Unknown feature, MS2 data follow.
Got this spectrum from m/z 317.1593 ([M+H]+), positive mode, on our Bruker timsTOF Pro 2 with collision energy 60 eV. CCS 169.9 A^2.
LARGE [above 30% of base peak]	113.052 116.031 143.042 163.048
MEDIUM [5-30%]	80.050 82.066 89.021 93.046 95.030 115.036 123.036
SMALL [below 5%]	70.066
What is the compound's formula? C14H19F3N4O. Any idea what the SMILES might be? Cc1cn(CC(=O)N(C2CC2)C2CCNC2)nc1C(F)(F)F.
